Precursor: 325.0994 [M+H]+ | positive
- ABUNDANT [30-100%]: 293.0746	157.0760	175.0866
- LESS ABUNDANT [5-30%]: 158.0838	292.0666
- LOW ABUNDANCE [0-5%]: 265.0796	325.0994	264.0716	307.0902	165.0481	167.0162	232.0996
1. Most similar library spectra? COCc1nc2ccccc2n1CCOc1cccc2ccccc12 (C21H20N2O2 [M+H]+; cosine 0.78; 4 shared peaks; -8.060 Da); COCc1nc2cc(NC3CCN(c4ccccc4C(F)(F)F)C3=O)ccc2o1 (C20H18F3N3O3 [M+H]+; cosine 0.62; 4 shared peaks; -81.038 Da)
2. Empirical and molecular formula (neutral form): C18H16N2O2S
3. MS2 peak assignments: 293.0746 C17H13N2OS+; 158.0838 C10H10N2+; 157.0760 C10H9N2+
4. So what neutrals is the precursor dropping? CH4O (methanol) to 293.0746
5. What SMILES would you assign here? c1ccc(SCc2nc3ccccc3nc2C)c(C(=O)OC)c1
6. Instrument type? Orbitrap ID-X
7. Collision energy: NCE 30
